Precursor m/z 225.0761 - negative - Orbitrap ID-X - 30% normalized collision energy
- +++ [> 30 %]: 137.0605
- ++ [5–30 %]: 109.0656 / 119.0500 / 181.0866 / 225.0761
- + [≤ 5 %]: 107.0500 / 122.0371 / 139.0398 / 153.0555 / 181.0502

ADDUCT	[M-H]-
NEUTRAL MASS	226.0841
PRECURSOR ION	C11H13O5-
FRAGMENTS	181.0866 C10H13O3-, 137.0605 C8H9O2-, 119.0500 C8H7O-
FORMULA	C11H14O5
RDBE	5
CLASS	Pyrans / Pyranones and derivatives
GROUPS	alcohol
SMILES	Cc1c(O)c2c(oc1=O)C(C)(O)C(C)OC2
